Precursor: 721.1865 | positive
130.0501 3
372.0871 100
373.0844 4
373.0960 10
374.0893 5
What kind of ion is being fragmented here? [2M+Na]+. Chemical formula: C17H19NO5S. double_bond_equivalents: 9. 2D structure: COc1ccc(S(=O)(=O)N2CCC(C(=O)O)CC2)c2ccccc12. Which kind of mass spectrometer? Bruker timsTOF Pro 2. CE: 60 eV. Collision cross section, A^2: 266.7.
